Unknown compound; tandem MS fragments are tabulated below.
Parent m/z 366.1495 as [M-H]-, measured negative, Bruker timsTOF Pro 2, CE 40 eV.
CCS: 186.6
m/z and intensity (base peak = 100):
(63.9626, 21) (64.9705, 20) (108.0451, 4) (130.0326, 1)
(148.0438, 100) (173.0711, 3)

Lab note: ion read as [M-H]-, so M = 366.1495 + 1.0073 = 367.1568 Da.
71 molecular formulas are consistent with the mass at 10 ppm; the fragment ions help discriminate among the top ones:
C17H25N3O4S +0.5 ppm, 100%
C11H26N7O3PS +3.4 ppm, 100%
C15H30NO5PS -4.0 ppm, 100%
C16H30ClNO4S -4.4 ppm, 100%
Coverage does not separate C17H25N3O4S from C11H26N7O3PS; the formula is C17H25N3O4S (+0.5 ppm, RDBE 7).
Interpretation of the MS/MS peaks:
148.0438 C5H10NO2S-, loss of C12H14N2O2
108.0451 C6H6NO-, loss of C11H18N2O3S
64.9705 HO2S-, loss of C17H23N3O2
63.9626 O2S-, loss of C17H24N3O2
Suggested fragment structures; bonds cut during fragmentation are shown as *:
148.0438 *S(=O)(=O)NC1CCCC1
108.0451 *c1ccc(OC)nc1
ID: COc1ccc(C(=O)N2CCCC(S(=O)(=O)NC3CCCC3)C2)cn1  FORMULA: C17H25N3O4S
